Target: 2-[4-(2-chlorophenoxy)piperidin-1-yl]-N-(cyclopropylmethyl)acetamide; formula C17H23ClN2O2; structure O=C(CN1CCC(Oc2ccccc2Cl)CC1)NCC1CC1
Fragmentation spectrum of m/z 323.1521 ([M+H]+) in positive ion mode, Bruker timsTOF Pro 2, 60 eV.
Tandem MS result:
m/z	77.039	82.066	96.081	97.089	111.000	117.071	125.016	131.050	141.011	145.065	146.073
Relative	11	39	100	38	22	13	60	54	40	20	22
